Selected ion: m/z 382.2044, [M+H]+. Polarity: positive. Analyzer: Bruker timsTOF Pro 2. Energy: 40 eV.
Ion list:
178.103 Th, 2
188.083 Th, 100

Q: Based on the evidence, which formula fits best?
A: C21H24FN5O
Q: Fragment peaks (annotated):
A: 188.083 C10H10N3O+
Q: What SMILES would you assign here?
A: Cc1cc(C)n2nc(C)c(C(=O)NC3CCN(c4cccc(F)c4)CC3)c2n1
